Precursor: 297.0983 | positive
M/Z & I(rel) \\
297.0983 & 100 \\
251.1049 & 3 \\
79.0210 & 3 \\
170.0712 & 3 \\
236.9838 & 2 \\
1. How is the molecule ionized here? [M+H]+
2. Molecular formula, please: C15H12N4O3
3. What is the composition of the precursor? C15H13N4O3+
4. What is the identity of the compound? 3-methyl-5-nitro-2-[4-(1H-pyrazol-1-yl)phenoxy]pyridine
5. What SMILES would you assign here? c1ccnn1-c1ccc(Oc2ncc([N+](=O)[O-])cc2C)cc1
6. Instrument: Orbitrap ID-X
7. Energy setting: 20% (normalized)
